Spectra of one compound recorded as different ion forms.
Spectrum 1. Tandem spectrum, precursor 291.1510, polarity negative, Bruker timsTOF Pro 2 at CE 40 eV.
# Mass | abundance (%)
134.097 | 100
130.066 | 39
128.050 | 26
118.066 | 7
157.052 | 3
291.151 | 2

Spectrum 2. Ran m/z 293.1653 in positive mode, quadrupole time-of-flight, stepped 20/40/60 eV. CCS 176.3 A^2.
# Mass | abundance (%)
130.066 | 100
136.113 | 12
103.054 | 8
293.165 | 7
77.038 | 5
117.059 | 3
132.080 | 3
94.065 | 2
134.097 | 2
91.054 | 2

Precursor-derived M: 292.1583 from 291.1510 as [M-H]-; 292.1580 from 293.1653 as [M+H]+.
Top-ranked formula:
C19H20N2O
Annotate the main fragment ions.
from the [M-H]- precursor, 134.097 C9H12N-; 130.066 C9H8N-; 128.050 C9H6N-; 118.066 C8H8N-
Structural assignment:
C(C)(C)c1ccc(NC(=O)Cc2c[nH]c3ccccc23)cc1
